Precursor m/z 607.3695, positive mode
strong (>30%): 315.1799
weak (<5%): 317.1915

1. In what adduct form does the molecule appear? [2M+Na]+
2. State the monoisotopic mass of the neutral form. 292.1899
3. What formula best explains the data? C15H24N4O2
4. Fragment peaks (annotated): 315.1799 C15H24N4NaO2+
5. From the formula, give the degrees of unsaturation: 6
6. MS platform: Bruker timsTOF Pro 2
7. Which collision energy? stepped 20/40/60 eV
8. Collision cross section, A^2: 244.8
